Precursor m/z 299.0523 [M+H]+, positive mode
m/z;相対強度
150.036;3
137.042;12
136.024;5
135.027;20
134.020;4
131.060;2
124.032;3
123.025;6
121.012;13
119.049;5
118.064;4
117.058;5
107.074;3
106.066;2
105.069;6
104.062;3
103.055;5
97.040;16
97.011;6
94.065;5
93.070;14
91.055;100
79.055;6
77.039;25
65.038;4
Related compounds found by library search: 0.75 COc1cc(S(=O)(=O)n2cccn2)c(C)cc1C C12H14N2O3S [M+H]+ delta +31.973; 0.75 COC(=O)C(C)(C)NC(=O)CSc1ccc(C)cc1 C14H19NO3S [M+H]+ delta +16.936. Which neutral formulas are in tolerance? C12H6N6O4 (-0.1 ppm), C12H14N2O3S2 (+1.5 ppm), C8H10F3N4O3P (+2.6 ppm), C9H12F2N2O5S (+5.1 ppm), C11H11ClN4O4 (-6.2 ppm); 66 CHNOPSFCl formulas within 10 ppm. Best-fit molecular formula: C12H14N2O3S2. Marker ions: 77.039 = phenyl. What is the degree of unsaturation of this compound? 7. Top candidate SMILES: Cc1cccc(SCc2nc(CS(C)(=O)=O)no2)c1. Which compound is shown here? 3-(methanesulfonylmethyl)-5-{[(3-methylphenyl)sulfanyl]methyl}-1,2,4-oxadiazole. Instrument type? Bruker timsTOF Pro 2. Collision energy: 60 eV. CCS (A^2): 160.7.
